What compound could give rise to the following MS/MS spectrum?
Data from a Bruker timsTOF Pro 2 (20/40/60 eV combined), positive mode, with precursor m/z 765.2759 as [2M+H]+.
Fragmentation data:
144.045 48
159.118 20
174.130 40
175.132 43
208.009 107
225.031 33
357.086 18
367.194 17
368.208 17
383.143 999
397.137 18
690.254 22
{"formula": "C21H22N2O3S", "smiles": "O=c1ccc2cc(S(=O)(=O)N3CCCCC3Cc3ccccc3)ccc2[nH]1", "name": "6-[(2-benzylpiperidin-1-yl)sulfonyl]-1,2-dihydroquinolin-2-one"}
